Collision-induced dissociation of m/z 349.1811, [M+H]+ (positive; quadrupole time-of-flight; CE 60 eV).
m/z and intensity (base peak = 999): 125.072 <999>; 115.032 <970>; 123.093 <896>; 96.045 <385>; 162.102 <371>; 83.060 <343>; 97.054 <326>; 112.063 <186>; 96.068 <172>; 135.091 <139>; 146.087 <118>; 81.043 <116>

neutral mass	348.1732
precursor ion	C16H25N6OS+
fragments	162.102 C9H12N3+, 125.072 C6H9N2O+, 123.093 C7H11N2+, 115.032 C4H7N2S+, 96.045 C5H6NO+
formula	C16H24N6OS
rdbe	8
groups	lactam; secondary amine; pyrazole
smiles	CCc1nnc(CNC2CC(=O)N(C)C2c2c(C)nn(C)c2C)s1
